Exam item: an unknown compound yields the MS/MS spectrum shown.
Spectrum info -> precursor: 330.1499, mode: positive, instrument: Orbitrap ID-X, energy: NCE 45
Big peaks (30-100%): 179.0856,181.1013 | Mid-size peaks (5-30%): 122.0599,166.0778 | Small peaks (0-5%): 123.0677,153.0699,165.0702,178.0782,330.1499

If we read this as [M+H]+, the neutral should be 330.1499 - 1.0073 = 329.1426 Da.
Considering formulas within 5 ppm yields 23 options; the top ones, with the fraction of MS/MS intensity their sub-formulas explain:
C19H20FNO3 -0.3 ppm, 100%
C22H19NO2 +3.2 ppm, 100%
C12H17F2N7O2 +4.4 ppm, 99%
Candidate C22H19NO2 preferred (+3.2 ppm, RDBE 14); candidates such as C19H20FNO3 achieve the same coverage only with more heteroatom kinds.
Major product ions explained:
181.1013 C14H13+, loss of C8H7NO2
179.0856 C14H11+, loss of C8H9NO2
166.0778 C13H10+, loss of C9H10NO2
165.0702 C13H9+, loss of C9H11NO2
122.0599 C7H8NO+, loss of C15H12O
Pretty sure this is N-(4-methoxyphenyl)-9-methyl-9H-fluorene-9-carboxamide, C22H19NO2, SMILES COc1ccc(NC(=O)C2(C)c3ccccc3-c3ccccc32)cc1.
